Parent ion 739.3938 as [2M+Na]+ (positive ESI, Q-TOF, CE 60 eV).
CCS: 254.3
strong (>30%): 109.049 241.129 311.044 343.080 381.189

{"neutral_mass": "358.2005", "formula": "C19H26N4O3", "fragments": "381.189 C19H26N4NaO3+", "smiles": "Cn1ccc(C(=O)NC2(c3noc(C4CCCO4)n3)CCCCCC2)c1"}
